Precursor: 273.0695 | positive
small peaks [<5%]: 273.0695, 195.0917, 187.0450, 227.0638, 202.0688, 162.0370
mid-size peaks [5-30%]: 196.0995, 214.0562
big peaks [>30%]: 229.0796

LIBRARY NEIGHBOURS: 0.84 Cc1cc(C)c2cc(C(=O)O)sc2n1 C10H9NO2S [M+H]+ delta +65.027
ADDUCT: [M+H]+
NEUTRAL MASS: 272.0619
CANDIDATE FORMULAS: C14H9F5 (-0.8 ppm), C14H12N2O2S (+1.0 ppm), C13H14ClFO3 (+2.5 ppm); 18 CHNOPSFCl formulas within 5 ppm
FORMULA: C14H12N2O2S
FRAGMENTS: 229.0796 C13H13N2S+, 214.0562 C12H10N2S+
NEUTRAL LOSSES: CO2 (carbon dioxide) to 229.0796
RDBE: 10
SMILES: Cc1cc(C)c2c(-n3cccc3)c(C(=O)O)sc2n1
INSTRUMENT: Orbitrap ID-X
COLLISION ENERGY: NCE 30
